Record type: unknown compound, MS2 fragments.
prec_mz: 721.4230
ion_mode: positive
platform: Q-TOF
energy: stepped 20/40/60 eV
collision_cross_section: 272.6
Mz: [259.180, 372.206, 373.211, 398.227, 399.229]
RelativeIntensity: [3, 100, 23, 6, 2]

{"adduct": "[2M+Na]+", "neutral_mass": "349.2166", "precursor_ion": "C38H56F2N6NaO4+", "fragments": "372.206 C19H28FN3NaO2+", "formula": "C19H28FN3O2", "rdbe": "7", "groups": "urea, pyridine, piperidine, aryl fluoride", "smiles": "CC1CCCC(CNC(=O)N2CCC(Oc3ncccc3F)CC2)C1", "name": "4-[(3-fluoropyridin-2-yl)oxy]-N-[(3-methylcyclohexyl)methyl]piperidine-1-carboxamide"}
